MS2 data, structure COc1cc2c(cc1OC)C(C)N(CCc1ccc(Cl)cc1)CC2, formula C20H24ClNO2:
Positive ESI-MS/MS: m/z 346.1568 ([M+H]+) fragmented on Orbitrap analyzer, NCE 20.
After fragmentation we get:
mass = [346.157, 193.123, 179.107, 168.058, 191.107]
intensity = [100, 26, 11, 8, 7]
label = ["C20H25ClNO2+", "C12H17O2+", "C11H15O2+", "C9H11ClN+", "C12H15O2+"]
